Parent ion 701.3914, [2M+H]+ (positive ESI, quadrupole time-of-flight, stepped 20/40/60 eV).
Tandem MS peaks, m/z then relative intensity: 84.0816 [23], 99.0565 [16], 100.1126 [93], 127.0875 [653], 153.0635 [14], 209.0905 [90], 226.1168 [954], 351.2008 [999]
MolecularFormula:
C15H25F3N4O2
What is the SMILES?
O=C(NC1CCCCC1)NC1CCN(C(=O)NCC(F)(F)F)CC1
